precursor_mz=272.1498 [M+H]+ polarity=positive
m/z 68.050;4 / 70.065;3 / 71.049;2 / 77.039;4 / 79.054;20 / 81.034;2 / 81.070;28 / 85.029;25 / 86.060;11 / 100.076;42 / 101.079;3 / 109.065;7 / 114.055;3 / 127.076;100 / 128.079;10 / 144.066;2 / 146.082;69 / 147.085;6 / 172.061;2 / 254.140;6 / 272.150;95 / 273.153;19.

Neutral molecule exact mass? 271.1420
Assigned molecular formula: C13H21NO5
Give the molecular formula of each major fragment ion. 146.082 C6H12NO3+; 127.076 C7H11O2+; 100.076 C5H10NO+; 85.029 C4H5O2+; 81.070 C6H9+
Annotation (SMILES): COC1(C(=O)O)CCN(C(=O)CCC2CCCO2)C1
MS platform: Bruker timsTOF Pro 2
CE: 20/40/60 eV combined
Collision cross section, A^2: 161.2
